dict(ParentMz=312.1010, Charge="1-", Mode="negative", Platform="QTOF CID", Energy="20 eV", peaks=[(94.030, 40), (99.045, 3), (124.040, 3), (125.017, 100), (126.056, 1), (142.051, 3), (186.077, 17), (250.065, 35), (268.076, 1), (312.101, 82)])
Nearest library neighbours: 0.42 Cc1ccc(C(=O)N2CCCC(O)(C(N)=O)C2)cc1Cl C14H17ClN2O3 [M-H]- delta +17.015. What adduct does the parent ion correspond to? [M-H]-. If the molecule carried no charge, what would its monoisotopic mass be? 313.1081. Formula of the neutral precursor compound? C15H20ClNO4. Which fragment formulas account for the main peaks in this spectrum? 250.065 C13H13ClNO2-; 186.077 C8H12NO4-; 142.051 C6H8NO3-; 125.017 C7H6Cl-; 124.040 C6H6NO2-; 99.045 C5H7O2-; 94.030 C5H4NO-. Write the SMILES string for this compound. O=C(Cc1ccc(Cl)cc1)NCC1(OCCO)CCOC1.
